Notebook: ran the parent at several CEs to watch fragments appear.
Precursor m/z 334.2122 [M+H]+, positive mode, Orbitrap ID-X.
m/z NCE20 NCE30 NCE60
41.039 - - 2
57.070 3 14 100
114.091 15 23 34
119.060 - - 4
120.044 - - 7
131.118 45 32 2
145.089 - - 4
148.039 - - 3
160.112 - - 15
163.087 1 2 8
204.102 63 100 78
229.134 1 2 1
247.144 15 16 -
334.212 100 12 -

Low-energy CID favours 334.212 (C18H28N3O3+), whereas high-energy CID favours 57.070 (C4H9+).
{"fragments": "247.144 C14H19N2O2+, 204.102 C12H14NO2+, 160.112 C11H14N+, 131.118 C6H15N2O+, 114.091 C6H12NO+, 57.070 C4H9+", "formula": "C18H27N3O3", "smiles": "CC(C)(C)C(=O)Nc1ccccc1C(=O)NCCN1CCOCC1", "name": "2-[(2,2-dimethylpropanoyl)amino]-N-[2-(4-morpholinyl)ethyl]benzamide"}
